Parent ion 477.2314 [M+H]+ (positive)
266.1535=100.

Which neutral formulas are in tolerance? C16H37N4O10P (-1.3 ppm), C29H33ClN2O2 (+2.2 ppm), C18H31F2N8O3P (+3.5 ppm), C24H39ClFO4P (-3.6 ppm), C21H36F4O5S (+4.5 ppm); 108 CHNOPSFCl formulas within 5 ppm. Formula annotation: C29H33ClN2O2. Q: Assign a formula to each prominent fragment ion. 266.1535 C18H20NO+. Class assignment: Benzenoids > Benzene and substituted derivatives > Diphenylmethanes. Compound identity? loperamide. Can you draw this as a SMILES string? c1(C(CCN2CCC(O)(c3ccc(Cl)cc3)CC2)(C(=O)N(C)C)c2ccccc2)ccccc1. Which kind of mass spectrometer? Orbitrap ID-X. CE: NCE 30%.
